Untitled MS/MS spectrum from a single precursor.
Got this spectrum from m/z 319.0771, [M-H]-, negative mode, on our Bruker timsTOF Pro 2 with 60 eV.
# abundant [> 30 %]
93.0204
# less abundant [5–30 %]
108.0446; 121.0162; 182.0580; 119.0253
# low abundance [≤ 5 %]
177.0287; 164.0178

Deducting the [M-H]- adduct from the precursor gives 319.0771 + 1.0073 = 320.0844 Da.
formula_candidates=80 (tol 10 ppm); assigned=C15H16N2O4S; error=+4.1 ppm; rdbe=9
Assigned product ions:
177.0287 C8H5N2O3-, loss of C7H10OS
121.0162 C6H3NO2-, loss of C9H12NO2S
119.0253 C6H3N2O-, loss of C9H12O3S
108.0446 C6H6NO-, loss of C9H9NO3S
Answer: C15H16N2O4S, CCC(NC(=O)c1cc(OC)cc(C(=O)O)n1)c1cccs1
